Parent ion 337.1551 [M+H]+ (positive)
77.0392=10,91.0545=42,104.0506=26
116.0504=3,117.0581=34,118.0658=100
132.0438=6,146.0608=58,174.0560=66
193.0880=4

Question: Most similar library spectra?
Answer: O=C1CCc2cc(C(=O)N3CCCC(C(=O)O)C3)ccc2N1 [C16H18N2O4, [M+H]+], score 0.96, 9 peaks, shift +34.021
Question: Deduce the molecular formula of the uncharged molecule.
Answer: C20H20N2O3
Question: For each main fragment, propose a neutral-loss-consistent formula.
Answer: 174.0560 C10H8NO2+, 146.0608 C9H8NO+, 132.0438 C8H6NO+, 118.0658 C8H8N+, 117.0581 C8H7N+, 104.0506 C7H6N+, 91.0545 C7H7+, 77.0392 C6H5+
Question: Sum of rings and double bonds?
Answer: 12
Question: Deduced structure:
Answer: O=C1CCc2cc(C(=O)N3CCOC(c4ccccc4)C3)ccc2N1
Question: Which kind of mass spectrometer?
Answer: Bruker timsTOF Pro 2
Question: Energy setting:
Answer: 60 eV
Question: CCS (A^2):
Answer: 185.6
